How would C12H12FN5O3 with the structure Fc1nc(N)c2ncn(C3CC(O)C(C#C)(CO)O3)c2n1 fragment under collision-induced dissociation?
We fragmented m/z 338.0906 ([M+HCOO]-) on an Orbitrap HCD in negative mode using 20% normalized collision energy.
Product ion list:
[44.9980] 475, [152.0377] 84 (C5H3FN5-), [206.0480] 28 (C8H5FN5O-), [292.0842] 999 (C12H11FN5O3-)
